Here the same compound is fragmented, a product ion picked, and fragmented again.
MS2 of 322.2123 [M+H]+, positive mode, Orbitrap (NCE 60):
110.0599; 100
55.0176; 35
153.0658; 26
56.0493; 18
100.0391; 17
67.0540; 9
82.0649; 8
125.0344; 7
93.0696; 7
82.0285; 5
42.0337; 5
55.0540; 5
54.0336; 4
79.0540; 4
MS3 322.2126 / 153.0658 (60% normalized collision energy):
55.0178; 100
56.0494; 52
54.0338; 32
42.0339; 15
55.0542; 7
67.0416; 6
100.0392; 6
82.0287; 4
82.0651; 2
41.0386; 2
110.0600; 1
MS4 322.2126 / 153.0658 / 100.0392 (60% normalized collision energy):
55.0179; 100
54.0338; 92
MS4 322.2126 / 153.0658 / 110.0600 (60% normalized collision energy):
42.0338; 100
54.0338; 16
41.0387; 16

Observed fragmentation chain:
C17H28N3O3+, minus C10H19NO gives C7H9N2O2+, minus C3H3N gives C4H6NO2+
C17H28N3O3+, minus C10H19NO gives C7H9N2O2+, minus CHNO gives C6H8NO+
formula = C17H27N3O3
smiles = C(CCC1CCCCC1)C(=O)NCc1cn(CC)c(=O)[nH]c1=O
